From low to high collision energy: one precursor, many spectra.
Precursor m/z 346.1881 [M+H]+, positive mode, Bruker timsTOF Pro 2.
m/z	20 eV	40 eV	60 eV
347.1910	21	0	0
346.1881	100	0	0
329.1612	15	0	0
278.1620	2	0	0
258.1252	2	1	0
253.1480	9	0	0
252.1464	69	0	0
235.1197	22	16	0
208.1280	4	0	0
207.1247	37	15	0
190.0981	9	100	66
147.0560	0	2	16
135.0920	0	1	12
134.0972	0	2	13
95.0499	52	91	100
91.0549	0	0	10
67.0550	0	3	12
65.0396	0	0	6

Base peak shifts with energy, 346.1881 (C17H24N5O3+) first, then 95.0499 (C6H7O+) at the top of the ramp.
{"fragments": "329.1612 C17H21N4O3+; 252.1464 C11H18N5O2+; 235.1197 C11H15N4O2+; 207.1247 C10H15N4O+; 190.0981 C10H12N3O+; 147.0560 C8H7N2O+; 135.0920 C8H11N2+; 95.0499 C6H7O+", "formula": "C17H23N5O3", "smiles": "CC(NC(=O)CN1CCCC(c2cc(C(N)=O)[nH]n2)C1)c1ccco1"}
